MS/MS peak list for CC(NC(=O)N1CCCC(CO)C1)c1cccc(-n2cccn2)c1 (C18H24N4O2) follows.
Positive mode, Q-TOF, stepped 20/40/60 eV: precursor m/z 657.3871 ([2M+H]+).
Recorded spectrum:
# large [30-100%]
159.1121,171.0914,329.1991
# medium [5-30%]
116.1079,142.0862,214.0958
